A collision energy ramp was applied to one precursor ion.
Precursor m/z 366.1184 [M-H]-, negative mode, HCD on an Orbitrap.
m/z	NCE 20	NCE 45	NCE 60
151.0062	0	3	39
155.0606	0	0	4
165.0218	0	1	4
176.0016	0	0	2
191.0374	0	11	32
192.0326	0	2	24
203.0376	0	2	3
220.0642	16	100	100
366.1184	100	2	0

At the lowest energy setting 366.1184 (C18H19ClF2N3O-) is the base peak; at the highest, 220.0642 (C11H11ClN3-) is.
Q: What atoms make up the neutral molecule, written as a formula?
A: C18H20ClF2N3O
Q: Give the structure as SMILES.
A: Clc1ccc2nc(C3CCCN3C(=O)C3CCC(F)(F)CC3)[nH]c2c1
